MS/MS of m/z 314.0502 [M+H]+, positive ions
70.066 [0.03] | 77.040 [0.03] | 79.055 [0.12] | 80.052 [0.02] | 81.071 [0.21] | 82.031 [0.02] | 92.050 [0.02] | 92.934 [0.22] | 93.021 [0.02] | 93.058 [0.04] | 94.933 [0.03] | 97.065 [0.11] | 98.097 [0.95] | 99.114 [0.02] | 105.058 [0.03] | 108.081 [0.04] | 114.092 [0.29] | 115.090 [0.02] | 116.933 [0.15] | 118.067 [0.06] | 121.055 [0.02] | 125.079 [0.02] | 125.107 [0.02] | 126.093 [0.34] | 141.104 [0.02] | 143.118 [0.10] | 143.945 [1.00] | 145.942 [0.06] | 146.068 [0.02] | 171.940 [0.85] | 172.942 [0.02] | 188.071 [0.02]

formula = C12H16BrN3O2
groups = amide, piperidine, aryl bromide
smiles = CC1CCC(C(N)=O)CN1C(=O)c1cc(Br)c[nH]1
instrument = Bruker timsTOF Pro 2
collision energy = 60 eV
ccs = 162.1
